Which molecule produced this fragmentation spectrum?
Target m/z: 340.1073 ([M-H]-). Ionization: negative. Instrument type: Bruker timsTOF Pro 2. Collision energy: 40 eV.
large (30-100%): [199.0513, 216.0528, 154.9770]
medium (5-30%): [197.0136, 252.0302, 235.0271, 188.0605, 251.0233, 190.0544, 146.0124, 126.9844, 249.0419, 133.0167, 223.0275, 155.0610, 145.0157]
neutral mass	341.1142
precursor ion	C15H19ClN3O4-
fragments	199.0513 C11H7N2O2-, 197.0136 C8H6ClN2O2-, 154.9770 C6H2ClNO2-
formula	C15H20ClN3O4
rdbe	7
groups	amide; alcohol; methoxy; pyridine; piperidine; aryl chloride
smiles	O(C)c1ncc(C(=O)N2CCCC(O)(CC(=O)NC)C2)cc1Cl
